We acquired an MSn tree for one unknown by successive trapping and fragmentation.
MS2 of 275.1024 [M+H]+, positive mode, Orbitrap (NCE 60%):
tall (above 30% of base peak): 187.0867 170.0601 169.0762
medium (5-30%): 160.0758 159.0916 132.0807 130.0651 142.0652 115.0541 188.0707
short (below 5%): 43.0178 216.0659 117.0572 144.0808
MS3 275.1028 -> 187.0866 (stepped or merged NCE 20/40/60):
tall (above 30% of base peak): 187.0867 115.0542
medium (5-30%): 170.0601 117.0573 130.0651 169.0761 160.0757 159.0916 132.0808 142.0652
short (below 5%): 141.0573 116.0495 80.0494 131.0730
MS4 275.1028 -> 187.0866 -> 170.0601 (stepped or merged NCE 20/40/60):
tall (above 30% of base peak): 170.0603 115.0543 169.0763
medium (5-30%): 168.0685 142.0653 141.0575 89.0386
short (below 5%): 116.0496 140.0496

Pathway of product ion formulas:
C14H15N2O4+ -(C3H4O3)-> C11H11N2O+ -(H3N)-> C11H8NO+
Q: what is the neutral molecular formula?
C14H14N2O4
Elucidated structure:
CC(=O)NC(Cc1c[nH]c2ccccc(=O)c12)C(=O)O
